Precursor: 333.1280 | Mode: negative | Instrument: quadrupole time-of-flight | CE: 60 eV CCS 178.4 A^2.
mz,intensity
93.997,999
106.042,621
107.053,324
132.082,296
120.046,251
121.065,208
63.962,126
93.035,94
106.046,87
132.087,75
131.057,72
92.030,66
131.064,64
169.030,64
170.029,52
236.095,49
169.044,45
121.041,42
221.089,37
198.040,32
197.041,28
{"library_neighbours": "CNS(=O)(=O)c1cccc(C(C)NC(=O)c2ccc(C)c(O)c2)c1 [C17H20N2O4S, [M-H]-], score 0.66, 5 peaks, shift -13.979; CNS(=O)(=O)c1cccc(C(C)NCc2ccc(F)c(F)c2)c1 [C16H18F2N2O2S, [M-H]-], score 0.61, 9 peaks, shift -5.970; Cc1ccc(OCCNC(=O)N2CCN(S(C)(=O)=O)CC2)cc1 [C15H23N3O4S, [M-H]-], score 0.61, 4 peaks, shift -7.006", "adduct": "[M-H]-", "formula": "C17H22N2O3S", "precursor_ion": "C17H21N2O3S-", "smiles": "CNS(=O)(=O)c1cccc(C(C)NCc2cccc(OC)c2)c1"}
